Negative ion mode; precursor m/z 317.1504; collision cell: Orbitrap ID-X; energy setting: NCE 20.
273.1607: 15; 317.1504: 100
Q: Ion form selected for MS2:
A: [M-H]-
Q: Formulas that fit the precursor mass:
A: C17H22N2O4 (-0.9 ppm), C14H26ClF3O2 (+1.0 ppm), C12H23ClN6O2 (+1.8 ppm), C8H21F3N8S (+4.6 ppm); 19 CHNOPSFCl formulas within 5 ppm
Q: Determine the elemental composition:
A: C17H22N2O4
Q: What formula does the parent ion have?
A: C17H21N2O4-
Q: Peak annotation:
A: 273.1607 C16H21N2O2-
Q: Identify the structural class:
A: Organoheterocyclic compounds / Indoles and derivatives
Q: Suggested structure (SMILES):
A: O=C(C)N1CCc2cc(NC(=O)CC(C)(C)CC(=O)O)ccc21
